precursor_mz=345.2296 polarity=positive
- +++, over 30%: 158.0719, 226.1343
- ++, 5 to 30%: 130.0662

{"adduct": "[M+H]+", "formula": "C19H28N4O2", "precursor_ion": "C19H29N4O2+", "smiles": "COCC(C)(O)CNCc1cn(C2CCCC2)nc1-c1ccccn1", "instrument": "Bruker timsTOF Pro 2", "collision_energy": "40 eV", "ccs": "188.1"}
